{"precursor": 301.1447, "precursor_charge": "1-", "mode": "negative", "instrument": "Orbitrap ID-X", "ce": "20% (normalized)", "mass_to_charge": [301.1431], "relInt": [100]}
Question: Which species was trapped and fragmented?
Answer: [M-H]-
Question: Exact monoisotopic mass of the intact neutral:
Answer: 302.1518
Question: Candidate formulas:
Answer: C10H24ClFN4O3 (-0.4 ppm), C18H22O4 (+0.6 ppm), C13H22F4O3 (+4.9 ppm); 14 CHNOPSFCl formulas within 5 ppm
Question: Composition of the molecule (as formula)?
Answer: C18H22O4
